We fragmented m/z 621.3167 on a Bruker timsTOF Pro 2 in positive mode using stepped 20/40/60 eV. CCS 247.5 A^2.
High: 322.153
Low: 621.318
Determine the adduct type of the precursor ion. [2M+Na]+
Monoisotopic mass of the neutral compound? 299.1634
Which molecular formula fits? C17H21N3O2
Parent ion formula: C34H42N6NaO4+
